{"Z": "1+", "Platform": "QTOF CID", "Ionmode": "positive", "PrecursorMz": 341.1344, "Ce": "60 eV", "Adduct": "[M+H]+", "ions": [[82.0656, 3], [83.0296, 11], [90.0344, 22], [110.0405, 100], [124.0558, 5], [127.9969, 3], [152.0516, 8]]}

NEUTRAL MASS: 340.1257
PRECURSOR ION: C16H22FN2O3S+
FRAGMENTS: 152.0516 C8H7FNO+, 127.9969 C5H3FNS+, 124.0558 C7H7FN+, 110.0405 C6H5FN+, 90.0344 C6H4N+
FORMULA: C16H21FN2O3S
RDBE: 7
GROUPS: amide; sulfonamide; benzene ring; pyrrolidine; aryl fluoride
NAME: N-[2-fluoro-5-(octahydro-1H-indole-1-sulfonyl)phenyl]acetamide
SMILES: CC(=O)Nc1cc(S(=O)(=O)N2CCC3CCCCC32)ccc1F
